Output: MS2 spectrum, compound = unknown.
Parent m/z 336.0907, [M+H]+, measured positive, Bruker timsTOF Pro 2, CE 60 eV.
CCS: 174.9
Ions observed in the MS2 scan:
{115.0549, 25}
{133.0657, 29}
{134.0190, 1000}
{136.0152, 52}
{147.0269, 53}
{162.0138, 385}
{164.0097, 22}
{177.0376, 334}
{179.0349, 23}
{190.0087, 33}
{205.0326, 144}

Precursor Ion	C16H18NO5S+
Formula	C16H17NO5S
Rdbe	9
Groups	carboxylic acid, amide, methoxy, benzene ring, morpholine, thiophene
Smiles	COc1ccc2sc(C(=O)N3CCOC(C(=O)O)C3)c(C)c2c1
